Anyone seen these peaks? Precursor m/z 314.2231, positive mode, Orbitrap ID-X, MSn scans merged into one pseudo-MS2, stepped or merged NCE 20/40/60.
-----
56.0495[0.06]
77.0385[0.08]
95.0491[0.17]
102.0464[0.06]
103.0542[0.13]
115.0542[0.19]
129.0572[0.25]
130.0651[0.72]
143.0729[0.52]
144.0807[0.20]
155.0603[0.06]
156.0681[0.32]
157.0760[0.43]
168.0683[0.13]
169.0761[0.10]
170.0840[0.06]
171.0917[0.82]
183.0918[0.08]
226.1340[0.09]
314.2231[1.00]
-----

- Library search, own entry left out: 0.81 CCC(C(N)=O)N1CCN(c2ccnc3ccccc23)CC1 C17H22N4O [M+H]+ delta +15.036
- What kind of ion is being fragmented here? [M+H]+
- Provide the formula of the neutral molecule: C19H27N3O
- Parent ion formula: C19H28N3O+
- Do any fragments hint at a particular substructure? 77.0385 = phenyl
- Structure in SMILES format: CC(C)(C)C(O)CN1CCN(c2ccnc3ccccc23)CC1
